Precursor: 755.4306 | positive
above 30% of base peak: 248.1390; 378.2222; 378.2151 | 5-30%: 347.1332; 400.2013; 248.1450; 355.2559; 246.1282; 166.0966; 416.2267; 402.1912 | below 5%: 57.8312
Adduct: [2M+H]+
Formula: C23H27N3O2
Fragments: 248.1390 C13H18N3O2+
Smiles: CN(CC(=O)Nc1ccc(N2CCCC2=O)cc1)C1CCCc2ccccc21
Instrument: Bruker timsTOF Pro 2
Collision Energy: stepped 20/40 eV
Ccs: 269.4
